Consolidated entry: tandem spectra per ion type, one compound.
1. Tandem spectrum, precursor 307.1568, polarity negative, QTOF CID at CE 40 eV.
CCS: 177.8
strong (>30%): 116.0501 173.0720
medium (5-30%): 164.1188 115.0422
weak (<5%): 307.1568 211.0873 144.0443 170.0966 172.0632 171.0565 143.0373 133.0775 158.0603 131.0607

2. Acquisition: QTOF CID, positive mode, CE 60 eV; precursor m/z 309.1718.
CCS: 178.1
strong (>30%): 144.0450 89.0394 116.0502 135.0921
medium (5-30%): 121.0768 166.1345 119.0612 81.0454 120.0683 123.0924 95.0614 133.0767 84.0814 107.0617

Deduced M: 308.1641 from 307.1568 as [M-H]-, 308.1645 from 309.1718 as [M+H]+.
Neutral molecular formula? C18H20N4O
Fragment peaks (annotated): from the [M-H]- precursor, 211.0873 C13H11N2O-; 173.0720 C10H9N2O-; 164.1188 C9H14N3-; 116.0501 C8H6N-; 115.0422 C8H5N-
2D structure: c1cccc2[nH]c(C(=O)N(C)CC3CCc4nccn4C3)cc12
